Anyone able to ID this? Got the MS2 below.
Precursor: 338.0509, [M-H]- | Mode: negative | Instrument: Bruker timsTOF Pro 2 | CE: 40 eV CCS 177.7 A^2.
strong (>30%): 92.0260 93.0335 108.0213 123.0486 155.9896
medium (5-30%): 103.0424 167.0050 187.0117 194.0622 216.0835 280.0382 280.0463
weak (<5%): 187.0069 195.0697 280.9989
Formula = C15H14FNO5S
Smiles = Cc1ccc(F)c(NS(=O)(=O)c2ccc(OCC(=O)O)cc2)c1
